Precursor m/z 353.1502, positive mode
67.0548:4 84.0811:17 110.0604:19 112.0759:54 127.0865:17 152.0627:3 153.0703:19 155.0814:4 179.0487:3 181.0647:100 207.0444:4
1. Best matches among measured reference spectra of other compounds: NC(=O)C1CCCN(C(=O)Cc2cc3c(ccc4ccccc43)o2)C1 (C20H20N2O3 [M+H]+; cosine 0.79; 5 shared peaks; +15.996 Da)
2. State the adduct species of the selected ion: [M+H]+
3. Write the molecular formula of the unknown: C20H20N2O4
4. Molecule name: 2'-(4-carbamoylpiperidine-1-carbonyl)-[1,1'-biphenyl]-2-carboxylic acid
5. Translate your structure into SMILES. NC(=O)C1CCN(C(=O)c2ccccc2-c2ccccc2C(=O)O)CC1
6. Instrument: Bruker timsTOF Pro 2
7. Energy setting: 40 eV
8. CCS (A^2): 178.8
